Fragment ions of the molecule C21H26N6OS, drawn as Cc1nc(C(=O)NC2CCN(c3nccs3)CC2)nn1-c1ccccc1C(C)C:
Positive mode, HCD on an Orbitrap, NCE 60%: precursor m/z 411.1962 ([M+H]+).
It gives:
55.0540/2 C4H7+;
86.0056/4 C3H4NS+;
113.0165/100 C4H5N2S+;
139.0323/17 C6H7N2S+;
167.0638/12 C8H11N2S+;
246.1243/8
